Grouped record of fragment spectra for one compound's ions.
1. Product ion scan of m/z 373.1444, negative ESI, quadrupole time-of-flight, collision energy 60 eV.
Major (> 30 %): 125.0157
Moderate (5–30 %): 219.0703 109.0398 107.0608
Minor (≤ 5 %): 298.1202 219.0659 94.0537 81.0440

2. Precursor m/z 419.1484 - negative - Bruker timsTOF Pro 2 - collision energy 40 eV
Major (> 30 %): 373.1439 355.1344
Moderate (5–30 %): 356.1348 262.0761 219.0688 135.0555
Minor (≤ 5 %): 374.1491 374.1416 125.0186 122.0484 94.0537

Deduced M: 374.1517 from 373.1444 as [M-H]-; 374.1502 from 419.1484 as [M+HCOO]-.
FORMULA	C19H23ClN4O2
FRAGMENTS	from the [M-H]- precursor, 219.0703 C12H12ClN2-, 125.0157 C7H6Cl-, 109.0398 C5H5N2O-, 107.0608 C6H7N2-, 81.0440 C4H5N2-
SMILES	Cc1nn(Cc2ccc(Cl)cc2)c(C)c1C(=O)NC1CCC(C(N)=O)C1
